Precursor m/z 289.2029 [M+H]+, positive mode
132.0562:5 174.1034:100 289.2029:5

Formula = C16H24N4O
Fragments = 174.1034 C10H12N3+; 132.0562 C7H6N3+
Groups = alcohol, secondary amine, pyridine, pyrazole
Smiles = N(Cc1cnc2c(cnn2C(C)C)c1)CC1(CCO)CC1
Instrument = Bruker timsTOF Pro 2
Collision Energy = 20 eV
Ccs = 178.0
